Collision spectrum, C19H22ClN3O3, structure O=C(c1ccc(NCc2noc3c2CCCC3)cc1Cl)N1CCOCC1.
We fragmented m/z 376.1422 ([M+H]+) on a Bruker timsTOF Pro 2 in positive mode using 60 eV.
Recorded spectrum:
w, 0-5%	70.0299 [C3H4NO+] / 75.0240 [C6H3+] / 77.0400 [C6H5+] / 79.0550 / 108.0815 [C7H10N+] / 111.9957 / 132.0456 [C8H6NO+] / 136.0768 [C8H10NO+] / 137.9877 / 193.0171 [C9H6ClN2O+] / 289.0758 [C15H14ClN2O2+]
m, 5-30%	102.0345 [C7H4N+] / 104.0500 [C7H6N+] / 138.0111 [C7H5ClN+] / 154.0066 [C7H5ClNO+] / 253.0748 [C12H14ClN2O2+]
s, 30-100%	139.0190 / 166.0064 [C8H5ClNO+]
CCS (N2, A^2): 195.2
